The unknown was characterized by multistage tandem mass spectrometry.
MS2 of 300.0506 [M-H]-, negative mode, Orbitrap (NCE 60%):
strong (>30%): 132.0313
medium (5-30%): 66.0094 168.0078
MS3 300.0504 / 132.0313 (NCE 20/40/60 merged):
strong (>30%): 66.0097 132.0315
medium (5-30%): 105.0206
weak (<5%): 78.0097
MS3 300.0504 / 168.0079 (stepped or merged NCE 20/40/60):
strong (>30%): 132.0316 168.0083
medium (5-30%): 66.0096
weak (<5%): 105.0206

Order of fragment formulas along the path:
C10H11ClN5O4-, minus C5H9ClO4 gives C5H2N5-
C10H11ClN5O4-, minus C5H8O4 gives C5H3ClN5-
{"formula": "C10H12ClN5O4", "class": "Nucleosides, nucleotides, and analogues > Purine nucleosides", "np_class": "Carbohydrates / Nucleosides", "smiles": "c1(Cl)nc(N)c2ncn(C3OC(CO)C(O)C3O)c2n1", "name": "2-Chloroadenosine", "reported_from": "Ophiocordyceps sinensis"}
